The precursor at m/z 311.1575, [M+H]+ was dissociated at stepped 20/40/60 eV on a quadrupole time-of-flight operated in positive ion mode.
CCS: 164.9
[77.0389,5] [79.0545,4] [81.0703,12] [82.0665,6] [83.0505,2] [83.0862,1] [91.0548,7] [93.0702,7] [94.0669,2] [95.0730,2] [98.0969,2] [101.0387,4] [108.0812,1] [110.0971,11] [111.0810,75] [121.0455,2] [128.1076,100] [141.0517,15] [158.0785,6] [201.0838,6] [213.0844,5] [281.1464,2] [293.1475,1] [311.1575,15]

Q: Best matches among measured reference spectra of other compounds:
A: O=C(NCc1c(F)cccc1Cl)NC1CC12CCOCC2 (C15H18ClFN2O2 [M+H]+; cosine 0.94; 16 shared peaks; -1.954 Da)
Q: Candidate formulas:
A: C16H20F2N2O2 (+3.0 ppm), C16H23FN2OS (-4.2 ppm), C11H20F6N2O (+7.2 ppm); 28 CHNOPSFCl formulas within 10 ppm
Q: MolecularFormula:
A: C16H20F2N2O2
Q: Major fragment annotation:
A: 141.0517 C8H7F2+; 128.1076 C7H14NO+; 111.0810 C7H11O+; 110.0971 C7H12N+; 81.0703 C6H9+
Q: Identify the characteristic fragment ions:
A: 91.0548 = benzyl/tropylium; 77.0389 = phenyl
Q: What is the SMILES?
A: O=C(NCCc1cccc(F)c1F)NC1CC12CCOCC2
